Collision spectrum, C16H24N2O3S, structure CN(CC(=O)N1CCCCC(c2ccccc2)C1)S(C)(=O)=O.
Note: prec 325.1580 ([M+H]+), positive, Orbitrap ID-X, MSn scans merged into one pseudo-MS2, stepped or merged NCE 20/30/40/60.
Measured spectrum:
325.158 | 0.99 "C16H25N2O3S+"; 282.116 | 0.40 "C14H20NO3S+"; 247.181 | 0.20 "C15H23N2O+"; 204.138 | 0.54 "C13H18NO+"; 179.048 | 0.04 "C5H11N2O3S+"; 176.143 | 0.27 "C12H18N+"; 122.027 | 1.00 "C3H8NO2S+"; 117.070 | 0.19 "C9H9+"; 115.054 | 0.04 "C9H7+"; 112.076 | 0.04 "C6H10NO+"; 91.054 | 0.53 "C7H7+"; 81.070 | 0.06 "C6H9+"; 78.985 | 0.08 "CH3O2S+"; 65.038 | 0.09 "C5H5+"; 44.049 | 0.96 "C2H6N+"; 42.034 | 0.04 "C2H4N+"
